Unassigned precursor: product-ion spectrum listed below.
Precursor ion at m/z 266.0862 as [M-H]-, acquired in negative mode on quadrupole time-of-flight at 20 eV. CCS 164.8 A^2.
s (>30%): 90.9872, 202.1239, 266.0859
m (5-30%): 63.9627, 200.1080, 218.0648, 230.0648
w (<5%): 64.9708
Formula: C13H17NO3S
Smiles: O=C(NCCc1ccccc1)C1CCS(=O)(=O)C1
